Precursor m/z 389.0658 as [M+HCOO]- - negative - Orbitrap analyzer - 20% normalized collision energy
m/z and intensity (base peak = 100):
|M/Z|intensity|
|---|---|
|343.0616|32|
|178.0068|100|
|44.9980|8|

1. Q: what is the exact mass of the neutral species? 344.0676
2. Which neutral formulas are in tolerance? C11H18F2N2O4S2 (0.0 ppm), C16H13ClN4O3 (-0.1 ppm), C13H13F5O5 (-2.1 ppm), C10H14ClN8O2P (+2.9 ppm); 56 CHNOPSFCl formulas within 5 ppm
3. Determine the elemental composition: C16H13ClN4O3
4. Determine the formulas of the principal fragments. 343.0616 C16H12ClN4O3-; 178.0068 C9H5ClNO-
5. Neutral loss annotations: CH2O2 (formic acid from the adduct) to 343.0616
6. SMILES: O=C(NCc1cc(-c2ccc(Cl)cc2)on1)c1ccc(=O)n(C)n1
